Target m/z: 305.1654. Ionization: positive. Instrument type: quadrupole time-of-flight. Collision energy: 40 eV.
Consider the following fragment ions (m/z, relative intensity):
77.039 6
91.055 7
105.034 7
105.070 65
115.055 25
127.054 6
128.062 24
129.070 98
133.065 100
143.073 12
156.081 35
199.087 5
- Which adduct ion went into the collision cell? [M+H]+
- Formula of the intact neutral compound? C20H20N2O
- Give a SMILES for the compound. Cc1cccc(C(=O)N2CC(C#N)C(c3ccccc3)C2)c1C
